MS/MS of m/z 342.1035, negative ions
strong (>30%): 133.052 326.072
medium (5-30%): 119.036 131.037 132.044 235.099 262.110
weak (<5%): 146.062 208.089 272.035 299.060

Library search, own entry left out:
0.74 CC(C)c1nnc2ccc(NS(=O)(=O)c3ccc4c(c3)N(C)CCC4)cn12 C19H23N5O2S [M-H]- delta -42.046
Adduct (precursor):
[M-H]-
Formulas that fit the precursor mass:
C16H17N5O2S (+1.4 ppm), C11H21NO11 (-2.0 ppm), C11H18ClN9S (+3.9 ppm), C19H19FNO2P (-8.6 ppm); 71 CHNOPSFCl formulas within 10 ppm
Which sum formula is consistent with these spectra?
C16H17N5O2S
Fragmentation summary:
326.072 C15H12N5O2S-, 133.052 C6H5N4-, 131.037 C6H3N4-
Report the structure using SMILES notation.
CN1CCCc2ccc(S(=O)(=O)Nc3ccc4nncn4c3)cc21
Putative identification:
1-methyl-N-{[1,2,4]triazolo[4,3-a]pyridin-6-yl}-1,2,3,4-tetrahydroquinoline-7-sulfonamide
Which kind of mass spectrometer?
Bruker timsTOF Pro 2
Which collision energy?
60 eV
CCS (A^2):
182.3
